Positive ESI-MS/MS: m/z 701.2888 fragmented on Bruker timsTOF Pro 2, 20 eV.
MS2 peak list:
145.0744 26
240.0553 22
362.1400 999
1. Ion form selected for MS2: [2M+Na]+
2. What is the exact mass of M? 339.1495
3. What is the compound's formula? C18H18FN5O
4. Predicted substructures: urea, benzene ring, pyridine, pyrazole, aryl fluoride
5. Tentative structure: O=C(NCCc1ccccn1)Nc1ccnn1Cc1ccccc1F
